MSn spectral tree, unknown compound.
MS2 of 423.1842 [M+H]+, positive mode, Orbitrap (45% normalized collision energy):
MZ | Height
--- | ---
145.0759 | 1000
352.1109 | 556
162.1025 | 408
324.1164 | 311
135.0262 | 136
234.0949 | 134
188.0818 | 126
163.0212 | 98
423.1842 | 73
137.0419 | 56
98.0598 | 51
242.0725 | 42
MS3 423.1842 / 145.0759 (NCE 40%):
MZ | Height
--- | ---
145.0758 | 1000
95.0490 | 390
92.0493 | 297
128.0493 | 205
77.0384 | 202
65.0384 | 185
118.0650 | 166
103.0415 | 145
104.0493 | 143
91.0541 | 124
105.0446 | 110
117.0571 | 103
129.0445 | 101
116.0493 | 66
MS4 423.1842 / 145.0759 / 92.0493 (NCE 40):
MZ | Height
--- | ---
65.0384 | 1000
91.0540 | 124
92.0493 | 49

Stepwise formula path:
C23H27N4O2S+, minus C14H18N2O2S gives C9H9N2+, minus C3H3N gives C6H6N+
What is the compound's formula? C23H26N4O2S. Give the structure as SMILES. Cn1c(CNC(=O)C2CCc3sc(C(=O)N4CCCC4)cc3C2)nc2ccccc21.
